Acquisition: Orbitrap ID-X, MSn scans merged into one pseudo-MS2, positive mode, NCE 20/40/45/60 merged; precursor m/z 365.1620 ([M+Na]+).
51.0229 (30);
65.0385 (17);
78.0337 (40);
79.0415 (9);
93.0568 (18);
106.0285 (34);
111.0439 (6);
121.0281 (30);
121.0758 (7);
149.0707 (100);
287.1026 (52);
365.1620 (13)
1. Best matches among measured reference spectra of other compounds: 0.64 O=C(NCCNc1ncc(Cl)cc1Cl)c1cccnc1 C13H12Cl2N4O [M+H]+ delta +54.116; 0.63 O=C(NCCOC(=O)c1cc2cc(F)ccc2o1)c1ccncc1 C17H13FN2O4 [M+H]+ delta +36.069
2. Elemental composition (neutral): C15H26N4O3S
3. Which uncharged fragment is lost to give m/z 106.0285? C9H22N3NaO2S
4. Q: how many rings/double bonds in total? 5
5. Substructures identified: amide; sulfonamide; imidazole
6. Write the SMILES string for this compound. CCn1cc(S(=O)(=O)N2CCCN(C(=O)C(C)C)CC2)nc1C
